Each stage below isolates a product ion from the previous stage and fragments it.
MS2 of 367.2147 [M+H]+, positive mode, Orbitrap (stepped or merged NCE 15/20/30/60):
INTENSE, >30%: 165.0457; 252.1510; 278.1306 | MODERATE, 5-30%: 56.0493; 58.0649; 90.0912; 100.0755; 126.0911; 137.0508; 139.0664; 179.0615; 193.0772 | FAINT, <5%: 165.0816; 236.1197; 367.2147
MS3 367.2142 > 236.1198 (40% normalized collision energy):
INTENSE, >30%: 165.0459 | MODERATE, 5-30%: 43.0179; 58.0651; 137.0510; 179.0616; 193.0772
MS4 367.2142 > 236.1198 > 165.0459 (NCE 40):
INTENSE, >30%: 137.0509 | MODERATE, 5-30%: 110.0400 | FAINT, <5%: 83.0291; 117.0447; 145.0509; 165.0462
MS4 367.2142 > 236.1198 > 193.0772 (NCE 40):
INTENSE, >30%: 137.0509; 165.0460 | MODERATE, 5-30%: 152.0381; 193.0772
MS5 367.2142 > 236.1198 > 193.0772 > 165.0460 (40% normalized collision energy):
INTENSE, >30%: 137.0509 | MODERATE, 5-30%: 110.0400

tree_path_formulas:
C18H28FN4O3+ -(C6H13NO2)-> C12H15FN3O+ -(C4H9N)-> C8H6FN2O+
C18H28FN4O3+ -(C6H13NO2)-> C12H15FN3O+ -(C2H5N)-> C10H10FN2O+ -(C2H4)-> C8H6FN2O+
FORMULA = C18H27FN4O3
SMILES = CC(=O)N1CCCN(c2ccc(F)cc2NC(=O)NC(C)(C)CO)CC1
